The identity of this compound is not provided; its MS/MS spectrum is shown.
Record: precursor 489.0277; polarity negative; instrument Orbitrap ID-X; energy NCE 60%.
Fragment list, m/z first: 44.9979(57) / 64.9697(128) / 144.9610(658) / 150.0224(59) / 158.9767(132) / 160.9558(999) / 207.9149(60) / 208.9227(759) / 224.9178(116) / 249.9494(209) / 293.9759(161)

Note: [M+HCOO]- assumed; M = 489.0277 - 44.9982 = 444.0295 Da.
Taking C18H18Cl2N2O5S from the 195 candidates at 5 ppm (-4.2 ppm error, RDBE 10).
Fragment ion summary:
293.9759 C10H10Cl2NO3S-, loss of C9H9NO4
249.9494 C8H6Cl2NO2S-, loss of C11H13NO5
208.9227 C6H3Cl2O2S-, loss of C13H16N2O5
207.9149 C6H2Cl2O2S-, loss of C13H17N2O5
150.0224 C4H8NO3S-, loss of C15H11Cl2NO4
144.9610 C6H3Cl2-, loss of C13H16N2O7S
64.9697 HO2S-, loss of C19H18Cl2N2O5
Candidate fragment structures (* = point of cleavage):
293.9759 *c1cc(S(=O)(=O)N2CCOCC2)c(Cl)cc1Cl
208.9227 *c1cc(S(*)(=O)=O)c(Cl)cc1Cl
207.9149 *c1cc(S(*)(=O)=O)c(Cl)cc1Cl
150.0224 *S(=O)(=O)N1CCOCC1
We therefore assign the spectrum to COc1ccc(NC(=O)c2cc(S(=O)(=O)N3CCOCC3)c(Cl)cc2Cl)cc1, a compound of formula C18H18Cl2N2O5S.
